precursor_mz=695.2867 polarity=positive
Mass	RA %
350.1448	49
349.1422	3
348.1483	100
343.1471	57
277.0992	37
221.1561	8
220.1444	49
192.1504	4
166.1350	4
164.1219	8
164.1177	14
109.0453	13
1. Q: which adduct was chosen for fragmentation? [2M+H]+
2. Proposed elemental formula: C18H22ClN3O2
3. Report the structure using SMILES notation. Cc1cc(C2CCCN(C(=O)C(C)Oc3ccccc3Cl)C2)n[nH]1
4. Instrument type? Bruker timsTOF Pro 2
5. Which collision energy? 20/40/60 eV combined
6. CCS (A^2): 260.5
